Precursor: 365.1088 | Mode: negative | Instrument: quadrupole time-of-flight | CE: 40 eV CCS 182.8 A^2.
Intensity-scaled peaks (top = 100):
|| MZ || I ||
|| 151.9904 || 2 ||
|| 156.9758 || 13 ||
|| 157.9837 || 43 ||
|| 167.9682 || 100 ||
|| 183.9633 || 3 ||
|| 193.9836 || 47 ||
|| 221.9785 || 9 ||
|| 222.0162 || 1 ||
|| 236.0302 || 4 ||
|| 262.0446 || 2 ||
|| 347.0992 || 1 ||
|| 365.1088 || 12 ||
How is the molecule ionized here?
[M-H]-
Mass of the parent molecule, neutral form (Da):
366.1169
Give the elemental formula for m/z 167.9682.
C7H3ClNS-
From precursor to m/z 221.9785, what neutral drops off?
C8H17NO
Anyone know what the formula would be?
C18H23ClN2O2S
Rings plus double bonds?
8
Annotated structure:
CC1CC1CN(C(=O)CC1Sc2ccc(Cl)cc2NC1=O)C(C)C
